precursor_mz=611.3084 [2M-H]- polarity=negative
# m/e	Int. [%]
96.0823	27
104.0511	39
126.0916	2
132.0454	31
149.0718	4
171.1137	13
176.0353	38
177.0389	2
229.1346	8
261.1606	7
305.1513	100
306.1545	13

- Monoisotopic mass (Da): 306.1580
- What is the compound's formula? C16H22N2O4
- Annotate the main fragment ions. 305.1513 C16H21N2O4-; 261.1606 C15H21N2O2-; 229.1346 C14H17N2O-; 176.0353 C9H6NO3-; 171.1137 C8H15N2O2-; 132.0454 C8H6NO-; 104.0511 C7H6N-; 96.0823 C6H10N-
- Predicted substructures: carboxylic acid, methoxy, urea, benzene ring, piperidine
- What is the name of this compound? 3-{[(5-methoxy-2-methylpiperidine-1-carbonyl)amino]methyl}benzoic acid
- Which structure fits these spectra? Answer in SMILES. COC1CCC(C)N(C(=O)NCc2cccc(C(=O)O)c2)C1
- Instrument: Bruker timsTOF Pro 2
- CE: 60 eV
- Collision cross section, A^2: 246.5
